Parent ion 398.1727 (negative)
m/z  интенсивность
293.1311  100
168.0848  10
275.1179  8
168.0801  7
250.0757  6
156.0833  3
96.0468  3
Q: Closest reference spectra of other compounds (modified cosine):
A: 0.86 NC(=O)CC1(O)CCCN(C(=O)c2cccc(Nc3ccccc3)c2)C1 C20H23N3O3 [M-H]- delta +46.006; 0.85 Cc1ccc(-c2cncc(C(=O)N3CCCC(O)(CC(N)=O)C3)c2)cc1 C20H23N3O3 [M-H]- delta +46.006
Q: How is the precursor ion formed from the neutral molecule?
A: [M+HCOO]-
Q: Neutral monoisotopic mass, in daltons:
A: 353.1739
Q: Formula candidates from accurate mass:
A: C20H23N3O3 (+1.6 ppm), C17H24FN3O4 (-1.7 ppm), C15H24ClN7O (+4.0 ppm), C18H20FN7 (-5.4 ppm), C16H19N9O (+9.2 ppm); 48 CHNOPSFCl formulas within 10 ppm
Q: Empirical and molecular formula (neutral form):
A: C20H23N3O3
Q: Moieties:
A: amide; alcohol; benzene ring; pyridine; piperidine
Q: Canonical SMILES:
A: Cc1cccc(-c2cncc(C(=O)N3CCCC(O)(CC(N)=O)C3)c2)c1
Q: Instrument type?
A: Bruker timsTOF Pro 2
Q: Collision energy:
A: 40 eV
Q: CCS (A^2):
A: 191.4
